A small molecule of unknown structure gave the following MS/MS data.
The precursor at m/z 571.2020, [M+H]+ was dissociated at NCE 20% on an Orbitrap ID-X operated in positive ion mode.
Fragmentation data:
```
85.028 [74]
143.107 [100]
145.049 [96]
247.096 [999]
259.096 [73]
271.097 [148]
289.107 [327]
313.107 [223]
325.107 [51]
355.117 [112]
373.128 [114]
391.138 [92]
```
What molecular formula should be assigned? C26H34O14
Present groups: ketone; phenol; alcohol; methoxy; glycoside; benzene ring
Putative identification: Torachrysone gentiobioside
Which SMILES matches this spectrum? COc1cc(OC2OC(COC3OC(CO)C(O)C(O)C3O)C(O)C(O)C2O)c2c(O)c(C(C)=O)c(C)cc2c1
